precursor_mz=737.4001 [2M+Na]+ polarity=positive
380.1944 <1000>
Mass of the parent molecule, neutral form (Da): 357.2052
Molecular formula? C20H27N3O3
Annotate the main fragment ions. 380.1944 C20H27N3NaO3+
From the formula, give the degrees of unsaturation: 9
MS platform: Bruker timsTOF Pro 2
Collision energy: 20 eV
CCS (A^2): 275.4
